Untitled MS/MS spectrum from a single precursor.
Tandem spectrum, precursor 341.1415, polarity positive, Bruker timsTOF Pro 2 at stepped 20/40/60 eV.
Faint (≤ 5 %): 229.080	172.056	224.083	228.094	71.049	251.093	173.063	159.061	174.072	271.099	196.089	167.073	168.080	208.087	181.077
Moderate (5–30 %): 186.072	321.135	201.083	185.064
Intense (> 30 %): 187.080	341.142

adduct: [M+H]+
formula: C18H17FN4O2
smiles: Fc1cc(-c2ccncc2)ccc1CNc1nnc(C2CCCO2)o1
name: N-{[2-fluoro-4-(pyridin-4-yl)phenyl]methyl}-5-(oxolan-2-yl)-1,3,4-oxadiazol-2-amine
